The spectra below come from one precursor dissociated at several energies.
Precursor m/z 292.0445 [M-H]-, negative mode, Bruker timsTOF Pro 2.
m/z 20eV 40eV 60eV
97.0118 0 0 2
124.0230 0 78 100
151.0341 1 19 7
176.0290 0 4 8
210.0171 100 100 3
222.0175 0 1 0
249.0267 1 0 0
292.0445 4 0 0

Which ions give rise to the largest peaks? 210.0171 C8H8N3S2-. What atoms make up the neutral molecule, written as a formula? C10H11N7S2. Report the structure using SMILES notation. Cc1sc2nc(SCc3nnn[nH]3)nc(N)c2c1C. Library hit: 5,6-dimethyl-2-{[(1H-1,2,3,4-tetrazol-5-yl)methyl]sulfanyl}thieno[2,3-d]pyrimidin-4-amine.
